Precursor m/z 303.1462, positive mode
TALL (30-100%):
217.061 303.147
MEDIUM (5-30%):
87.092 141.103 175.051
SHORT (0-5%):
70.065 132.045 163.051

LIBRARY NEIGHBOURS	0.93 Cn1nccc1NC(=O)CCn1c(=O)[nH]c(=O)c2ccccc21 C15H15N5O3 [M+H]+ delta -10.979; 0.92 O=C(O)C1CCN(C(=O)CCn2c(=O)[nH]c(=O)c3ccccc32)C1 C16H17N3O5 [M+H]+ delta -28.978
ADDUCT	[M+H]+
CANDIDATE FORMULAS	C15H18N4O3 (+3.4 ppm), C15H18F4N2 (-5.6 ppm), C10H18F4N4O2 (+7.7 ppm), C20H18N2O (-9.9 ppm); 32 CHNOPSFCl formulas within 10 ppm
FORMULA	C15H18N4O3
FRAGMENTS	217.061 C11H9N2O3+; 175.051 C9H7N2O2+; 163.051 C8H7N2O2+; 141.103 C7H13N2O+; 87.092 C4H11N2+
RDBE	9
NAME	1-[3-(3-aminopyrrolidin-1-yl)-3-oxopropyl]-1,2,3,4-tetrahydroquinazoline-2,4-dione
SMILES	NC1CCN(C(=O)CCn2c(=O)[nH]c(=O)c3ccccc32)C1
INSTRUMENT	Bruker timsTOF Pro 2
COLLISION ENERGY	20 eV
CCS	171.3
